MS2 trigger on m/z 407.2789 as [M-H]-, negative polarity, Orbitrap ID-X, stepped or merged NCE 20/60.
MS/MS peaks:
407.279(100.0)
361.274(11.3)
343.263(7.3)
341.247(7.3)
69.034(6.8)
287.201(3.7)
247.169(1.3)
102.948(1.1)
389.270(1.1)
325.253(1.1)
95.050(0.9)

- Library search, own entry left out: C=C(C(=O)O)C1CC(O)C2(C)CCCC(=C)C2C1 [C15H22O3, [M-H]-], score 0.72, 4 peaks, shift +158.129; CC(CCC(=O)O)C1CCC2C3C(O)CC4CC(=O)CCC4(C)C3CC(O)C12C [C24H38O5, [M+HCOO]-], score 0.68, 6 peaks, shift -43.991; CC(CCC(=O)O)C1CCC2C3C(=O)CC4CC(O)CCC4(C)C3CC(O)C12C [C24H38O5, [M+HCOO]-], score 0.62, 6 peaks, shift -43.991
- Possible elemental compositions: C17H37FN6O4 (+0.4 ppm), C19H41ClN4O3 (-1.3 ppm), C22H39F3O3 (+2.6 ppm), C24H40O5 (-3.4 ppm); 13 CHNOPSFCl formulas within 5 ppm
- Composition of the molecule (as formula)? C24H40O5
- Can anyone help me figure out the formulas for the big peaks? 361.274 C23H37O3-, 343.263 C23H35O2-, 341.247 C23H33O2-, 287.201 C19H27O2-, 69.034 C4H5O-
- Into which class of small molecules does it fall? Bile acids, alcohols and derivatives
- Please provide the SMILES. CC(CCC(=O)O)C1CCC2C3C(O)CC4CC(O)CCC4(C)C3CC(O)C12C
- Source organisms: Homo sapiens, Caenorhabditis elegans
